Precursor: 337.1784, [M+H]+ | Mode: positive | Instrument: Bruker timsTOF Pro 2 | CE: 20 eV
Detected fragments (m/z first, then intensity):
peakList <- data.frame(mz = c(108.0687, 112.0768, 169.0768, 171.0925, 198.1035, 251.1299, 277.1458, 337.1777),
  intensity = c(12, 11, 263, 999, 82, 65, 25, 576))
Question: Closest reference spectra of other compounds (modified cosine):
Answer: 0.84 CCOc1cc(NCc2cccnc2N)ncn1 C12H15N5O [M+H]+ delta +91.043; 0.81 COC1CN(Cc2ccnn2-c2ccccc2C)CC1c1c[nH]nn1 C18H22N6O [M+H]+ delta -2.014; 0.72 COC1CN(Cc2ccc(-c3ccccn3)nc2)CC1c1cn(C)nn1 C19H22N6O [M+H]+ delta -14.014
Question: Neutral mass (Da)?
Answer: 336.1699
Question: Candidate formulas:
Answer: C16H29ClO5 (+2.3 ppm), C18H20N6O (+3.8 ppm), C10H24N8O3S (+5.7 ppm); 38 CHNOPSFCl formulas within 10 ppm
Question: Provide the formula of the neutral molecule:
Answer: C18H20N6O
Question: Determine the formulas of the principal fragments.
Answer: 198.1035 C12H12N3+; 171.0925 C11H11N2+; 169.0768 C11H9N2+
Question: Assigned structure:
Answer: c1(C2CN(Cc3ccc(-c4ccccn4)nc3)CC2OC)c[nH]nn1
